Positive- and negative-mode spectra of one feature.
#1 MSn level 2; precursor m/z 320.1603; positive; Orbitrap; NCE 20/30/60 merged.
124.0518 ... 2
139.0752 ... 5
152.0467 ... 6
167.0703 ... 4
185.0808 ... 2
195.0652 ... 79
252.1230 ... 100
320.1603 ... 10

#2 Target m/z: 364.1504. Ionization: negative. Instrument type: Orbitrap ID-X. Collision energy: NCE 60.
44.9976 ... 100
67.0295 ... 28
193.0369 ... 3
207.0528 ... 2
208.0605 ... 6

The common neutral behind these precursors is 319.1530 from 320.1603 as [M+H]+, 319.1522 from 364.1504 as [M+HCOO]-.
FORMULA	C16H21N3O4
FRAGMENTS	from the [M+H]+ precursor, 252.1230 C13H18NO4+; 195.0652 C10H11O4+; 167.0703 C9H11O3+; 152.0467 C8H8O3+; 139.0752 C8H11O2+
SMILES	COc1cc(C(=O)NCCCn2ccnc2)cc(OC)c1OC
